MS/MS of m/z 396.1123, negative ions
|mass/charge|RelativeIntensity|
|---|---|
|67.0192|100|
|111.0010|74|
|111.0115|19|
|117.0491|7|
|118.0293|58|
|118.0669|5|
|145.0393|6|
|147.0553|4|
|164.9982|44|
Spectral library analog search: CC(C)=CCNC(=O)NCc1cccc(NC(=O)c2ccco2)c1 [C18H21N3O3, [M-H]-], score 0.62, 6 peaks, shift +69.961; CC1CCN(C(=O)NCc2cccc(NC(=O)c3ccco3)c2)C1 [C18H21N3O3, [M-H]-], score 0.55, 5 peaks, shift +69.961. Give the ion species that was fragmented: [M-H]-. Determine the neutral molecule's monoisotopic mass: 397.1193. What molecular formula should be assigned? C21H20ClN3O3. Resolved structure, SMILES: CC(NC(=O)NCc1cccc(NC(=O)c2ccco2)c1)c1ccc(Cl)cc1. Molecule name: N-{3-[({[1-(4-chlorophenyl)ethyl]carbamoyl}amino)methyl]phenyl}furan-2-carboxamide. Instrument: Bruker timsTOF Pro 2. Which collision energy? 60 eV. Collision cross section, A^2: 193.8.
